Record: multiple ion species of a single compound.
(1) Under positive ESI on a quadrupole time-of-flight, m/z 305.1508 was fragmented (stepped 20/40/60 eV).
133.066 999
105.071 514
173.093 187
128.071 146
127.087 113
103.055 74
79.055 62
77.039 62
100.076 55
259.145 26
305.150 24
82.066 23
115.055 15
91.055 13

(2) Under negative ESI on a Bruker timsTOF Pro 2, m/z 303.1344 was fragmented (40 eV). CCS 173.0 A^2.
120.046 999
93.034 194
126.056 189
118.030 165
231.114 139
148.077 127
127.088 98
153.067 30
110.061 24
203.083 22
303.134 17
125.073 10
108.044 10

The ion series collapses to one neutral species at 304.1435 from 305.1508 as [M+H]+; 304.1417 from 303.1344 as [M-H]-.
- Which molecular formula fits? C16H20N2O4
- Annotate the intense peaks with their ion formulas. from the [M-H]- precursor, 231.114 C13H15N2O2-, 126.056 C6H8NO2-, 120.046 C7H6NO-, 118.030 C7H4NO-, 93.034 C6H5O-
- Structure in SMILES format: C1COc2ccccc2C1NC(=O)CN1CCCC1C(=O)O
- Which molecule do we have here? 1-{[(3,4-dihydro-2H-1-benzopyran-4-yl)carbamoyl]methyl}pyrrolidine-2-carboxylic acid
